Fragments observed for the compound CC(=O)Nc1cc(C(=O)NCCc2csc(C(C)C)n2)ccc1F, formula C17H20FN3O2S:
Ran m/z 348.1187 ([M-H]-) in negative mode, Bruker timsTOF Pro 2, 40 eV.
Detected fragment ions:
Minor [0-5%]:
161.071, 175.047
Intermediate [5-30%]:
131.038, 132.044, 132.046, 132.051, 157.038, 175.052, 328.109
Dominant [30-100%]:
140.054, 187.050
